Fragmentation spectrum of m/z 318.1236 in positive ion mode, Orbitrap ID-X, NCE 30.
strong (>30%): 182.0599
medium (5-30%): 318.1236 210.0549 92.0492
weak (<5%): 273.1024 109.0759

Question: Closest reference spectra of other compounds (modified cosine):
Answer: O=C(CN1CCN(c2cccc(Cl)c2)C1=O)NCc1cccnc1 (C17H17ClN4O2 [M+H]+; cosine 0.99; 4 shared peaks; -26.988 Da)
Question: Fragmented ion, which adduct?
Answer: [M+H]+
Question: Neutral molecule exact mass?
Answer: 317.1164
Question: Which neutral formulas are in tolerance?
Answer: C19H15N3O2 (-0.3 ppm), C12H25Cl2NO4 (+0.8 ppm), C11H19N5O4S (+1.7 ppm), C10H24ClN3O4S (-4.0 ppm); 26 CHNOPSFCl formulas within 5 ppm
Question: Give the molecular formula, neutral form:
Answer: C19H15N3O2
Question: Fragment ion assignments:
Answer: 273.1024 C18H13N2O+, 210.0549 C13H8NO2+, 182.0599 C12H8NO+, 92.0492 C6H6N+
Question: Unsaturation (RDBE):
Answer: 14
Question: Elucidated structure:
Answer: O=C(CN1C(=O)c2cccc3cccc1c23)NCc1cccnc1
